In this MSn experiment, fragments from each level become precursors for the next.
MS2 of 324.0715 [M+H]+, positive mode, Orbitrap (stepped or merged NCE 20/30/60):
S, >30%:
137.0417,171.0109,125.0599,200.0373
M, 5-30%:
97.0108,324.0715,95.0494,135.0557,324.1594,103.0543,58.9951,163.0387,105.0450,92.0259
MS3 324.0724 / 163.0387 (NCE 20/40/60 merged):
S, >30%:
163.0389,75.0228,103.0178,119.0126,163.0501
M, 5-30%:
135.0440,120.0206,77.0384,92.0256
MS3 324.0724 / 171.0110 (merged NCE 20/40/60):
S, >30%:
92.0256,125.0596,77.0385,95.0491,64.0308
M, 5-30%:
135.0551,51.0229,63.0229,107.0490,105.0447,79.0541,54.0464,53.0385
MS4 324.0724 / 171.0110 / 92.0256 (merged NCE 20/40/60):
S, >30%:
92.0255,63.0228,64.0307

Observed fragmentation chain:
C15H18NO3S2+, minus C8H11NS gives C7H7O3S+, minus CH3O2S gives C6H4O+
Suggest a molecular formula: C15H17NO3S2
Resolved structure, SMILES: c1ccc(S(=O)(=O)N2CCC(c3cccs3)C2)cc1OC
